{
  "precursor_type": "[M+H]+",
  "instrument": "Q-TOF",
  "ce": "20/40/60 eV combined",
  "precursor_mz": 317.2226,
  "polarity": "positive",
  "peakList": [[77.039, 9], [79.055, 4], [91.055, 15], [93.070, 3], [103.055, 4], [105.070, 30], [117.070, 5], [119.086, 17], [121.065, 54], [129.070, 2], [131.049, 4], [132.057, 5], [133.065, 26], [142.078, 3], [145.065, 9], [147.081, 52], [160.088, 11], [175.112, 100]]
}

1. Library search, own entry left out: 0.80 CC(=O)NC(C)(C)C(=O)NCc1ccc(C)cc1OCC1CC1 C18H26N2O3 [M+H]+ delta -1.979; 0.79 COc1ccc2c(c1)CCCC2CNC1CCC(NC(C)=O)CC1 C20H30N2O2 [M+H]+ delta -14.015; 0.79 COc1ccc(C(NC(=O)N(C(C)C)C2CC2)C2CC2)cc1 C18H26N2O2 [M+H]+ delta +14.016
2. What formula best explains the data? C19H28N2O2
3. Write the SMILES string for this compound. CC(=O)N1CCC(NCc2ccc(C)cc2OCC2CC2)CC1
